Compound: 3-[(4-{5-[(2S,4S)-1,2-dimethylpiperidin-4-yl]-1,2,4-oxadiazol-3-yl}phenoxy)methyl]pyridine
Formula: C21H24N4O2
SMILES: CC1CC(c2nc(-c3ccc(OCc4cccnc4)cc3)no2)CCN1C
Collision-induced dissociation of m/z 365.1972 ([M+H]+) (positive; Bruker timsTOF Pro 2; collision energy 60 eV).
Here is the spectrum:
|MZ|rel. int.|
|---:|---:|
|70.065|17|
|83.086|31|
|92.050|20|
|93.058|63|
|98.061|38|
|98.097|100|
|112.112|71|
|140.107|47|
